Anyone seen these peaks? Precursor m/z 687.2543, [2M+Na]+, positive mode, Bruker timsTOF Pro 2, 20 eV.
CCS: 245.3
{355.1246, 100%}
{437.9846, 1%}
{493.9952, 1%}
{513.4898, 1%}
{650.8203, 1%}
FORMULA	C18H18F2N2O2
